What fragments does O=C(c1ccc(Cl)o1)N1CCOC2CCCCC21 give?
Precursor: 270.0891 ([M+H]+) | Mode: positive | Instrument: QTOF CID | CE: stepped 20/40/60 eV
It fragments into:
> 72.984 : 17 "C3H2Cl+"
> 79.055 : 4 "C6H7+"
> 81.070 : 6 "C6H9+"
> 100.979 : 5 "C4H2ClO+"
> 124.112 : 5 "C8H14N+"
> 127.990 : 3 "C5H3ClNO+"
> 128.974 : 100 "C5H2ClO2+"
> 172.016 : 37 "C7H7ClNO2+"
> 173.000 : 16 "C7H6ClO3+"
> 190.027 : 11 "C7H9ClNO3+"
> 270.089 : 37 "C13H17ClNO3+"
Collision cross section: 158.0
